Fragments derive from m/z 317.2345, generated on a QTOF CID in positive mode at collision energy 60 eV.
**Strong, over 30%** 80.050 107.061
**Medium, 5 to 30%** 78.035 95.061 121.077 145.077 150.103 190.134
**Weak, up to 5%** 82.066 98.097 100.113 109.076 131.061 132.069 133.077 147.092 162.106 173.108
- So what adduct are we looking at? [M+H]+
- Calc. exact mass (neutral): 316.2263
- Which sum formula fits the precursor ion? C18H29N4O+
- Which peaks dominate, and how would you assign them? 190.134 C11H16N3+; 150.103 C8H12N3+; 121.077 C7H9N2+; 107.061 C6H7N2+; 80.050 C5H6N+
- Propose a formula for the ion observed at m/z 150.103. C8H12N3+
- Determine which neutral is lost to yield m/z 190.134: C7H13NO
- Predicted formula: C18H28N4O
- Index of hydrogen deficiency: 7
- Which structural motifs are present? amide, tertiary amine, aniline nitrogen, pyridine, piperidine
- Propose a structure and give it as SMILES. Nc1cc(CN2CCCC(C(=O)N3CCCCCC3)C2)ccn1
